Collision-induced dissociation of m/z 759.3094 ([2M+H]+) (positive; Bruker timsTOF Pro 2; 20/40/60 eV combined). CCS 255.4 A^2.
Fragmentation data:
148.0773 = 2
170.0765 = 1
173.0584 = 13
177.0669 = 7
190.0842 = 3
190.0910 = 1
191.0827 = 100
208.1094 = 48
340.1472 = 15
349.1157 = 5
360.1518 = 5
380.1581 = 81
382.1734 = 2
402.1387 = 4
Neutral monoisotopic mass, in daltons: 379.1508
Write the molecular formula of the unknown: C19H20F3N3O2
Peak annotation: 380.1581 C19H21F3N3O2+; 360.1518 C19H20F2N3O2+; 349.1157 C18H16F3N2O2+; 190.0842 C9H11F3N+
What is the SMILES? CNC(=O)c1cccc(CNC(=O)NC(C)c2ccc(C(F)(F)F)cc2)c1
What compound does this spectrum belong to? N-methyl-3-[({[(1R)-1-[4-(trifluoromethyl)phenyl]ethyl]carbamoyl}amino)methyl]benzamide
